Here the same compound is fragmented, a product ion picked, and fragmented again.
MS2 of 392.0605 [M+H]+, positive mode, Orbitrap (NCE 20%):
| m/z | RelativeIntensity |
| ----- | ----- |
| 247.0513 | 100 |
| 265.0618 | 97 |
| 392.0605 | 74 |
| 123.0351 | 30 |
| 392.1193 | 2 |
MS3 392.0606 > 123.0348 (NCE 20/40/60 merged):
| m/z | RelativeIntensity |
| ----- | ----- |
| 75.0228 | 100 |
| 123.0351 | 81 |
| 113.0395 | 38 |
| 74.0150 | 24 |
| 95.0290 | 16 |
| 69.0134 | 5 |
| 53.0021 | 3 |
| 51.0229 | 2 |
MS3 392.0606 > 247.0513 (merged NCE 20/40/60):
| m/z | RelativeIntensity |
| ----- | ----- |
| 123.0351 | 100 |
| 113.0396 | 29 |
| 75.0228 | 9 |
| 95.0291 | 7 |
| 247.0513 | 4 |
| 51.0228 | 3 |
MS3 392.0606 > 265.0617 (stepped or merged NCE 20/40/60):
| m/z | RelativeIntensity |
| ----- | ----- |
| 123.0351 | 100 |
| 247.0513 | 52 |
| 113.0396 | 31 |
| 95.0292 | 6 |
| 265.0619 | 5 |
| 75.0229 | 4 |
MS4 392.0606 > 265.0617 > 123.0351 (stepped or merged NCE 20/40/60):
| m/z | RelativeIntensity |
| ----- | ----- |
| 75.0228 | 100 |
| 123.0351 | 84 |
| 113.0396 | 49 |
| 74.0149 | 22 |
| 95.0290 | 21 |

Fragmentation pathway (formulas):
C18H13ClF2N3O3+ -(C6H5ClFN)-> C12H8FN2O3+
Question: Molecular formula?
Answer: C18H12ClF2N3O3
Question: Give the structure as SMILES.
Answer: COc1cc(=O)n(-c2ccc(F)cc2)nc1C(=O)Nc1ccc(F)c(Cl)c1
